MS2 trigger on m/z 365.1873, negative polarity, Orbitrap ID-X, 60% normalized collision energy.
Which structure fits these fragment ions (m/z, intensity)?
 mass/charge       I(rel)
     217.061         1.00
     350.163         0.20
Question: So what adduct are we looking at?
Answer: [M-H]-
Question: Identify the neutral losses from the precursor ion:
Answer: CH3 (a methyl radical) to 350.163
Question: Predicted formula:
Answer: C22H26N2O3
Question: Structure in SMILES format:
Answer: COc1ccc(NC(=O)c2ccc(C(C)(C)C)cc2)cc1N1CCCC1=O
